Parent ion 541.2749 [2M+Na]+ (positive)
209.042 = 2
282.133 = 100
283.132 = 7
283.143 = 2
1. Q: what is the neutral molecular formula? C13H17N5O
2. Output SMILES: n1cccn1-c1ccc(NC(=O)NCC(C)C)cn1
3. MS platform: Bruker timsTOF Pro 2
4. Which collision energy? stepped 20/40/60 eV
5. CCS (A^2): 234.3
